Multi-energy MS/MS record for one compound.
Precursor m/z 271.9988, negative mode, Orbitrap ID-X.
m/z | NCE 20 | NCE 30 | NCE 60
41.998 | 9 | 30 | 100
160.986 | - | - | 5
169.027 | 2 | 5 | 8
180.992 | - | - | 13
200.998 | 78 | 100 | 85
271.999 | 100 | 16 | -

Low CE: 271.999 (C11H5F3NO2S-) most intense. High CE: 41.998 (CNO-) most intense.
1. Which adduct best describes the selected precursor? [M-H]-
2. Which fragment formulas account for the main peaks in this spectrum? 200.998 C9H4F3S-; 180.992 C9H3F2S-; 41.998 CNO-
3. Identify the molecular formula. C11H6F3NO2S
4. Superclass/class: Benzenoids > Benzene and substituted derivatives > Trifluoromethylbenzenes
5. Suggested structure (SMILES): O=C1NC(=O)C(=Cc2cccc(C(F)(F)F)c2)S1
6. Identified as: TCS-PIM-1-4a
